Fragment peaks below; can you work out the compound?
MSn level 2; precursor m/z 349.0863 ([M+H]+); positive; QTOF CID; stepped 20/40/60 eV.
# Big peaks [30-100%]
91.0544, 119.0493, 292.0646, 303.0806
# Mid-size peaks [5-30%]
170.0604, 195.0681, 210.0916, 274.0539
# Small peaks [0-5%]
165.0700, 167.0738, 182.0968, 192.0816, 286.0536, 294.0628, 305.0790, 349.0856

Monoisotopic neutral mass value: 348.0780. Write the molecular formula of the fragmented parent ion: C16H17N2O5S+. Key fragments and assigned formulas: 303.0806 C15H15N2O3S+; 119.0493 C8H7O+; 91.0544 C7H7+. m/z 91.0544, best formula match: C7H7+. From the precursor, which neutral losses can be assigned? CH2O2 (formic acid (or H2O + CO)) to 303.0806. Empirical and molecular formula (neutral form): C16H16N2O5S. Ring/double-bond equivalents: 10. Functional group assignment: carboxylic acid, amide, sulfonamide, benzene ring. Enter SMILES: C(NS(=O)(=O)c1cccc(NC(=O)c2ccccc2C)c1)C(=O)O.
